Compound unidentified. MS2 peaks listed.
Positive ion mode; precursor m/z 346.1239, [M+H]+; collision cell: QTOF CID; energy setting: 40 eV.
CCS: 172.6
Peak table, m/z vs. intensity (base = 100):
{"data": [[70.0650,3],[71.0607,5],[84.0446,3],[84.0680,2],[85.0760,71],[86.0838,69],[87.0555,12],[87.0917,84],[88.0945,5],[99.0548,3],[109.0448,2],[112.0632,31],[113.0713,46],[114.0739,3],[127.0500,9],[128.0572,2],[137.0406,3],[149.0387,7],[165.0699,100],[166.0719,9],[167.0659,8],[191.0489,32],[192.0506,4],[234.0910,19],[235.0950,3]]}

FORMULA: C14H20FN3O4S
SMILES: CS(=O)(=O)N1CCN(C(=O)NCCOc2ccc(F)cc2)CC1
